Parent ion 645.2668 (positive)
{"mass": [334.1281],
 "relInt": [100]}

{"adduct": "[2M+Na]+", "formula": "C16H17N5O2", "precursor_ion": "C32H34N10NaO4+", "fragments": "334.1281 C16H17N5NaO2+", "instrument": "Bruker timsTOF Pro 2", "collision_energy": "stepped 20/40/60 eV", "ccs": "262.3"}
